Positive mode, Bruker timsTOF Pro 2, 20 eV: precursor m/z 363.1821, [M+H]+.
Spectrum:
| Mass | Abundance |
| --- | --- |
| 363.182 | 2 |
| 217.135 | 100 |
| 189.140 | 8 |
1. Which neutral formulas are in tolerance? C14H27F4N2O2P (+0.5 ppm), C21H22N4O2 (+1.5 ppm), C16H22F4N4O (+5.1 ppm); 68 CHNOPSFCl formulas within 10 ppm
2. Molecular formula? C21H22N4O2
3. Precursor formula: C21H23N4O2+
4. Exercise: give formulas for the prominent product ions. 217.135 C13H17N2O+; 189.140 C12H17N2+
5. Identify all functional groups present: lactam, tertiary amine, benzene ring
6. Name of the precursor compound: 1-benzyl-3-{methyl[(5-phenyl-1,2,4-oxadiazol-3-yl)methyl]amino}pyrrolidin-2-one
7. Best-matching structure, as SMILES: c1(CN2CCC(N(C)Cc3noc(-c4ccccc4)n3)C2=O)ccccc1
